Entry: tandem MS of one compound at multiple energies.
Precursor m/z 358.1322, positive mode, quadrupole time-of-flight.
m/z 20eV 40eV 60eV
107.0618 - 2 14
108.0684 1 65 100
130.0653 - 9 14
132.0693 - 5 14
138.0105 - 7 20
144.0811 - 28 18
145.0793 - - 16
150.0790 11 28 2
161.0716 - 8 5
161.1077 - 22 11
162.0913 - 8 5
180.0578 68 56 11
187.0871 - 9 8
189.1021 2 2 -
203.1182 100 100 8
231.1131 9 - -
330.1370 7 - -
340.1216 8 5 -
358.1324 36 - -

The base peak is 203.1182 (C12H15N2O+) when the collision energy is low and 108.0684 (C6H8N2+) when it is high.
Adduct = [M+H]+
Fragments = 203.1182 C12H15N2O+, 180.0578 C10H11ClN+, 161.1077 C10H13N2+, 144.0811 C10H10N+, 138.0105 C7H5ClN+, 130.0653 C9H8N+, 108.0684 C6H8N2+
Formula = C19H20ClN3O2
Smiles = c1ccc(N2CCCC(Nc3ccc(NC(C)=O)cc3)C2=O)c(Cl)c1
Name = N-(4-{[1-(2-chlorophenyl)-2-oxopiperidin-3-yl]amino}phenyl)acetamide
